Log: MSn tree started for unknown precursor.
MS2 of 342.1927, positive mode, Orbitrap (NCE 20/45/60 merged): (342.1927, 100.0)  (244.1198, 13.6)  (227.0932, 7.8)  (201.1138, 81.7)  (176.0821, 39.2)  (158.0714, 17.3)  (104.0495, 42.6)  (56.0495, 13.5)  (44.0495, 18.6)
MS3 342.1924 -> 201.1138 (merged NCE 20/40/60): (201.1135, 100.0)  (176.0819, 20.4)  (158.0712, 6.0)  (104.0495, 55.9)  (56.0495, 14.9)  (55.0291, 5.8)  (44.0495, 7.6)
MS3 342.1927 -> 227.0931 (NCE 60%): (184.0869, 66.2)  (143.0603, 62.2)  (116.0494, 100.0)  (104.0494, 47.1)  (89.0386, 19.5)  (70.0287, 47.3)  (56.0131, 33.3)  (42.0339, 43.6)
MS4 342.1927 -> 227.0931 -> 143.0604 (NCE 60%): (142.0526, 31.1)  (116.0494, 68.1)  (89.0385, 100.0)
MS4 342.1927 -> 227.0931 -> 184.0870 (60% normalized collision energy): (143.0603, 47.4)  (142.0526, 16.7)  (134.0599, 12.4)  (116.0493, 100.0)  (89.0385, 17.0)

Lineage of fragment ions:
C18H24N5O2+ -(C7H11NO2)-> C11H13N4+
C18H24N5O2+ -(C6H13NO)-> C12H11N4O+ -(C3H4N2O)-> C9H7N2+
C18H24N5O2+ -(C6H13NO)-> C12H11N4O+ -(CHNO)-> C11H10N3+
ADDUCT: [M+H]+
FORMULA: C18H23N5O2
SMILES: O=C(NC1CCC(O)CC1)N1CCn2c(nnc2-c2ccccc2)C1
